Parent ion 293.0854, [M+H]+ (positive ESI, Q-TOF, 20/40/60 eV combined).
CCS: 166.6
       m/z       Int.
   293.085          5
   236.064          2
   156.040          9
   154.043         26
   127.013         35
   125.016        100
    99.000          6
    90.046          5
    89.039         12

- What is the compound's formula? C15H14ClFN2O
- What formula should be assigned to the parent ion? C15H15ClFN2O+
- Key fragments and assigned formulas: 90.046 C7H6+; 89.039 C7H5+
- Enter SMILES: c1cccc(Cl)c1CNCC(=O)Nc1ccc(F)cc1
